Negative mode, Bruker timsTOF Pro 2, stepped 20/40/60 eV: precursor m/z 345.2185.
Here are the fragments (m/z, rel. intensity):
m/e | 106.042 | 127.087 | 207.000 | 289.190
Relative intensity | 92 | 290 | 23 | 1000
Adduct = [M-H]-
Formula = C20H30N2O3
Name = N-[(2-methyl-4-propoxyphenyl)methyl]-1-propanoylpiperidine-2-carboxamide
Smiles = C1(C(=O)NCc2ccc(OCCC)cc2C)CCCCN1C(=O)CC
